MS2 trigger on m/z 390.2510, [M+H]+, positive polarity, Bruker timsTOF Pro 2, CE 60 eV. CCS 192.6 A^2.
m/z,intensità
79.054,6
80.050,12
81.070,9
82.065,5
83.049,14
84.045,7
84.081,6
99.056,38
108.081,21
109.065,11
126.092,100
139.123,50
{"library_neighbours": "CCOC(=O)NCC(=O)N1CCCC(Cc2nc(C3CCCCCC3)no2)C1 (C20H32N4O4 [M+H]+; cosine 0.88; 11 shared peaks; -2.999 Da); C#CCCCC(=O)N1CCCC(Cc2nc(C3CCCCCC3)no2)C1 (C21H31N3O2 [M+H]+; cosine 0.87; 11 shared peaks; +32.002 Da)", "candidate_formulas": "C18H36N3O4P (-1.6 ppm), C20H31N5O3 (+2.7 ppm), C16H35F3N3O2P (+4.7 ppm); 28 CHNOPSFCl formulas within 10 ppm", "formula": "C20H31N5O3", "fragments": "139.123 C8H15N2+, 126.092 C7H12NO+, 108.081 C7H10N+, 99.056 C4H7N2O+, 83.049 C5H7O+", "smiles": "NC(=O)NC1(C(=O)N2CCCC(Cc3nc(C4CCCCCC4)no3)C2)CC1", "name": "(1-{3-[(3-cycloheptyl-1,2,4-oxadiazol-5-yl)methyl]piperidine-1-carbonyl}cyclopropyl)urea"}
